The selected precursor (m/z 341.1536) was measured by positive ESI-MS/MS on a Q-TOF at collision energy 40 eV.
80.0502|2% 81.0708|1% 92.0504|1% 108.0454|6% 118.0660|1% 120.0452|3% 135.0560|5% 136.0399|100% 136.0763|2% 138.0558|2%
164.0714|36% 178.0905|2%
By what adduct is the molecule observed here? [M+H]+
Composition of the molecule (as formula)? C16H24N2O4S
Major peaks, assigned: 164.0714 C9H10NO2+; 136.0399 C7H6NO2+; 135.0560 C7H7N2O+; 108.0454 C6H6NO+
Structure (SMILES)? CCOc1nc(C)ccc1C(=O)NC1CCCCC1S(C)(=O)=O
